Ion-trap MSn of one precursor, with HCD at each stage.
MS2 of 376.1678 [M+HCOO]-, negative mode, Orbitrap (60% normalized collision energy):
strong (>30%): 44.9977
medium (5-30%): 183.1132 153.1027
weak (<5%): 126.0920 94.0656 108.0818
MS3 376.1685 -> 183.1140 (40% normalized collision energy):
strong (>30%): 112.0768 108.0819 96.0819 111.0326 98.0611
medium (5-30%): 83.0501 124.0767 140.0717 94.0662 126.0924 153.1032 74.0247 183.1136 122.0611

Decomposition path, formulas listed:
C16H24F2N3O5- -(C7H9F2NO3)-> C9H15N2O2-
What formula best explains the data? C15H23F2N3O3
Structure, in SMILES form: CNC(=O)C12CCOCC1CN(C(=O)NC1CCC(F)(F)C1)C2
Compound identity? rac-(3aR,7aR)-N2-(3,3-difluorocyclopentyl)-N7a-methyl-octahydropyrano[3,4-c]pyrrole-2,7a-dicarboxamide
